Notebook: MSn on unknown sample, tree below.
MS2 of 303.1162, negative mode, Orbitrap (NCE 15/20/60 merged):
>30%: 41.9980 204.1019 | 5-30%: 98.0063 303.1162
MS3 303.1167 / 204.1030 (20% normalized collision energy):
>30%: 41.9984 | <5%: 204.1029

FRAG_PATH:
C16H19N2O2S-, minus C4H5NS gives C12H14NO2-
Q: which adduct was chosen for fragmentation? [M-H]-
Composition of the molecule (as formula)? C16H20N2O2S
Annotated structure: CC(O)(CCc1ccccc1)CNC(=O)Nc1cccs1
